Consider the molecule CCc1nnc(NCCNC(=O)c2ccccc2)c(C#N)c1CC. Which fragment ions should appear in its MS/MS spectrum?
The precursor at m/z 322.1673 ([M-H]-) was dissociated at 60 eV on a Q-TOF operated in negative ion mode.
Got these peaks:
DOMINANT (over 30%): 117.0461 [C7H5N2-] / 175.0995 [C9H11N4-]. INTERMEDIATE (5 to 30%): 103.0310 / 130.0410 [C7H4N3-] / 131.0623 [C8H7N2-] / 133.0650 [C9H9O-] / 159.0667 [C8H7N4-] / 160.0759.
